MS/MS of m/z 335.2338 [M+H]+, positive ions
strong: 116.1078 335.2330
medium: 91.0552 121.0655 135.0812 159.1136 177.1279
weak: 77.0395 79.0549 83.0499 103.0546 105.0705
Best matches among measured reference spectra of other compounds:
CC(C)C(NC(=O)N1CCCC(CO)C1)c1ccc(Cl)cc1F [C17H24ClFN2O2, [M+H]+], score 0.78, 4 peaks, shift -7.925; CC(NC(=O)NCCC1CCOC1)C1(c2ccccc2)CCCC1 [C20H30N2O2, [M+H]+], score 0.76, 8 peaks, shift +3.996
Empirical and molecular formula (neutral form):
C19H30N2O3
Q: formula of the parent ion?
C19H31N2O3+
For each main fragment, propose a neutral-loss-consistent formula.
159.1136 C7H15N2O2+, 121.0655 C8H9O+, 116.1078 C6H14NO+
Compound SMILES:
COc1cccc(C(NC(=O)N(C)CC2CCOC2)C(C)(C)C)c1
Instrument:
Bruker timsTOF Pro 2
CE:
stepped 20/40/60 eV
CCS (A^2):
181.9
